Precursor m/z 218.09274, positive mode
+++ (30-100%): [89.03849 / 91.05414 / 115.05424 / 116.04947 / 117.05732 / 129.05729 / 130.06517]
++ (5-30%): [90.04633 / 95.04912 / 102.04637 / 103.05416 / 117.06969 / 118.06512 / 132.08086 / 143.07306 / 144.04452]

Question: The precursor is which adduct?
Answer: [M+H]+
Question: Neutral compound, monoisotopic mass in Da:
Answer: 217.0851
Question: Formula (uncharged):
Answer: C11H11N3O2
Question: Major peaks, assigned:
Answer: 103.05416 C8H7+; 91.05414 C7H7+; 90.04633 C7H6+; 89.03849 C7H5+
Question: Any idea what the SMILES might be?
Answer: OC(=O)c1cn(-c2ccccc2CC)nn1
Question: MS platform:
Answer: Orbitrap ID-X
Question: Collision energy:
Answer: 60% (normalized)
